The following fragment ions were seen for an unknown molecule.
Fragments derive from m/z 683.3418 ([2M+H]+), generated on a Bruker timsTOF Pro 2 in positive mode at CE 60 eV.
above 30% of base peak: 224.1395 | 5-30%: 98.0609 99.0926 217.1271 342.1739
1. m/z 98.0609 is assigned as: C5H8NO+
2. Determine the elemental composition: C15H21F2N5O2
3. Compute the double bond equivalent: 7
4. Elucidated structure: CN1C(=O)CCC1C(=O)N1CCN(Cc2nccn2C(F)F)CC1
5. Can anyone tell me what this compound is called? 5-(4-{[1-(difluoromethyl)-1H-imidazol-2-yl]methyl}piperazine-1-carbonyl)-1-methylpyrrolidin-2-one
